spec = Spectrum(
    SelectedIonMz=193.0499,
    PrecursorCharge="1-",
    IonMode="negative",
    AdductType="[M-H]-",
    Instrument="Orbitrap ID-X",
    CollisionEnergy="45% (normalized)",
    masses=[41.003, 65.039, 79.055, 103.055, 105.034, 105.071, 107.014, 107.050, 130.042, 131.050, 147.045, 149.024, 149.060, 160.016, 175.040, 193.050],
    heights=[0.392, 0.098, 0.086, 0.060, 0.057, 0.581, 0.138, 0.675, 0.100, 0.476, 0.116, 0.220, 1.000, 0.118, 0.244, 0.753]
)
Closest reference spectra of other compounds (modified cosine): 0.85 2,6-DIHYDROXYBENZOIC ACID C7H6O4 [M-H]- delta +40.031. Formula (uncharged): C10H10O4. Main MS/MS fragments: 149.060 C9H9O2-, 131.050 C9H7O-, 107.050 C7H7O-, 105.071 C8H9-, 41.003 C2HO-. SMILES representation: C1(=O)OC(C)Cc2cc(O)cc(O)c21. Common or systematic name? 6-Hydroxymellein. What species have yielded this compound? Lachnum papyraceum, Aspergillus terreus.
